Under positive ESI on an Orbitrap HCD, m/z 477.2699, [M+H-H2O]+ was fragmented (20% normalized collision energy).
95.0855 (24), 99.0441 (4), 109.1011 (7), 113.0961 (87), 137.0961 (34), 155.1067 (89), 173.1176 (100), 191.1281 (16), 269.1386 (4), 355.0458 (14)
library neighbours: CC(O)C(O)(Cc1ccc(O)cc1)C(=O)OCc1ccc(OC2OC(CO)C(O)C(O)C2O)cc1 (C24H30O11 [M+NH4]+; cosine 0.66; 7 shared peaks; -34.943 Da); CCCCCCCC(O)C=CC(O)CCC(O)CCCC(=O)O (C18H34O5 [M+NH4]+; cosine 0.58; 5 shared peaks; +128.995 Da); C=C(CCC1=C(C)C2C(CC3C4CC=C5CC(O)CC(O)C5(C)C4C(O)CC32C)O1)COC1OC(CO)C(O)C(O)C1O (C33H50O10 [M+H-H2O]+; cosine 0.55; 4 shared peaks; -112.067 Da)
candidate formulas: C23H33F3N8O (+0.5 ppm), C14H36F2N10O7 (-0.9 ppm), C23H42O11 (+1.0 ppm), C24H41ClF2N2O4 (+1.8 ppm), C16H40ClFN8O6 (-2.3 ppm); 82 CHNOPSFCl formulas within 5 ppm
formula: C23H42O11
class: Organic oxygen compounds > Organooxygen compounds > Carbohydrates and carbohydrate conjugates
smiles: CCC(C)C(CC(O)CC(=O)O)OC(=O)CC(O)CC(OC1OC(CO)C(O)C1O)C(C)CC
